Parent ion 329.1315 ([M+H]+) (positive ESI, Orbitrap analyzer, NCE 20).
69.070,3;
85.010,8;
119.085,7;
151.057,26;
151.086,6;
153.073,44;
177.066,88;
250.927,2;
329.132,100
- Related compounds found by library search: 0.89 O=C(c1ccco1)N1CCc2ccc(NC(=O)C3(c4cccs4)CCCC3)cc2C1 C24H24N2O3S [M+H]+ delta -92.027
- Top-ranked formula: C18H20N2O2S
- Which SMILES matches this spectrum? CC(=O)Nc1cccc(NC(=O)C2(c3cccs3)CCCC2)c1
